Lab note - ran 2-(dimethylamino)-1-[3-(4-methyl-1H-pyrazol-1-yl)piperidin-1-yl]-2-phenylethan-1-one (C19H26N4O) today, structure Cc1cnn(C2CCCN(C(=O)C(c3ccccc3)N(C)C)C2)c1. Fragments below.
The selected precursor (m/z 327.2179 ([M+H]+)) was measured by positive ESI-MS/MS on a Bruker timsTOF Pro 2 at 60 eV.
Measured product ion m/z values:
[91.054, 18] C7H7+; [104.050, 6] C7H6N+; [118.066, 14] C8H8N+; [134.097, 100] C9H12N+; [144.081, 4] C10H10N+; [172.113, 6] C12H14N+
Ion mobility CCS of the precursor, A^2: 177.6
